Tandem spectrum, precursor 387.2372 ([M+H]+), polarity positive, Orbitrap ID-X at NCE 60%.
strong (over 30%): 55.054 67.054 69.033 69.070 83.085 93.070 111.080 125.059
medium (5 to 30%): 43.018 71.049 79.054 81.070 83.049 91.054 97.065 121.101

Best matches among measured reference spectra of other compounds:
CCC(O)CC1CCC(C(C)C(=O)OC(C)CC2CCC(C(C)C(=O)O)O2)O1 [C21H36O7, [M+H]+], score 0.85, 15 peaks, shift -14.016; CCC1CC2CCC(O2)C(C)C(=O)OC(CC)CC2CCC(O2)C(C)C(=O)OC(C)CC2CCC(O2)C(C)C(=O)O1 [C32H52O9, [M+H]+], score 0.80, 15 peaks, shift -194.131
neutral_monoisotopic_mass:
386.2305
Neutral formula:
C20H34O7
Precursor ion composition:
C20H35O7+
Molecular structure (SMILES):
CC(O)CC1CCC(C(C)C(=O)OC(C)CC2CCC(C(C)C(=O)O)O2)O1
